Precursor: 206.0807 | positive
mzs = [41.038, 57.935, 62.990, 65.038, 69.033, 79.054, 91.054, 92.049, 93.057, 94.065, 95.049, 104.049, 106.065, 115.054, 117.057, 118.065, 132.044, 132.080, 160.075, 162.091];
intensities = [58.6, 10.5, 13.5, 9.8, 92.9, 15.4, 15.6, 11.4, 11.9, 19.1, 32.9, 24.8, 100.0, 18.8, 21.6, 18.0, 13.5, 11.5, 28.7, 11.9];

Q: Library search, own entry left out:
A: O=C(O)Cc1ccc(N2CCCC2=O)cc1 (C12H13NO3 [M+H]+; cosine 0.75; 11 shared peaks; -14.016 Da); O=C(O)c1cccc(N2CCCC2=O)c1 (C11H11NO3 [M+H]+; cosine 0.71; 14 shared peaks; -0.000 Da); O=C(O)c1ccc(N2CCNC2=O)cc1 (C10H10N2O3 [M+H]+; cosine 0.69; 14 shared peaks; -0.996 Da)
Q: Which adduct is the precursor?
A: [M+H]+
Q: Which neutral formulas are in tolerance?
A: C6H12ClN5O (+1.9 ppm), C11H11NO3 (-2.3 ppm), C5H12N5O2P (+2.7 ppm), C6H11F4NO2 (+4.1 ppm); 5 CHNOPSFCl formulas within 5 ppm
Q: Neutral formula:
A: C11H11NO3
Q: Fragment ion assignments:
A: 160.075 C10H10NO+; 106.065 C7H8N+; 95.049 C6H7O+; 69.033 C4H5O+; 41.038 C3H5+
Q: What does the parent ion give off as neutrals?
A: CH2O2 (formic acid (or H2O + CO)) to 160.075
Q: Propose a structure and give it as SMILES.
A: O=C(O)c1ccc(N2CCCC2=O)cc1
Q: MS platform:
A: Orbitrap ID-X
Q: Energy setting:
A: 60% (normalized)
